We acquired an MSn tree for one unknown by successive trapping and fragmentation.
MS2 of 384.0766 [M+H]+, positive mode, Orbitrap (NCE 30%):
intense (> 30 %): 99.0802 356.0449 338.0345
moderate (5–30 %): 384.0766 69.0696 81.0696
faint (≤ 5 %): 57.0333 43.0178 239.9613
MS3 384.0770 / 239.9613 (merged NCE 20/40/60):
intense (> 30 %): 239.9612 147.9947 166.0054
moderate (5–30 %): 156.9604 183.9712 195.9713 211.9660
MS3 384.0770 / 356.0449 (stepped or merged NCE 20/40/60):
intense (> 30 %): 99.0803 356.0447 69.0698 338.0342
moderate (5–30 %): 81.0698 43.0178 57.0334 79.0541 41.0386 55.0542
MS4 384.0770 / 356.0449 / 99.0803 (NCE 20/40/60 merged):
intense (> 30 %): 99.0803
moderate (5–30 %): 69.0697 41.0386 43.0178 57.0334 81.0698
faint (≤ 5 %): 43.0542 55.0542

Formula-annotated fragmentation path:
C18H20Cl2NO4+, minus C8H16O2 gives C10H4Cl2NO2+
C18H20Cl2NO4+, minus C2H4 gives C16H16Cl2NO4+, minus C10H5Cl2NO3 gives C6H11O+
- Molecular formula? C18H19Cl2NO4
- Suggested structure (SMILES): CCOC(=O)c1cn(CC2CCOCC2)c2cc(Cl)cc(Cl)c2c1=O
- Proper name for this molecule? ethyl 5,7-dichloro-1-[(oxan-4-yl)methyl]-4-oxo-1,4-dihydroquinoline-3-carboxylate
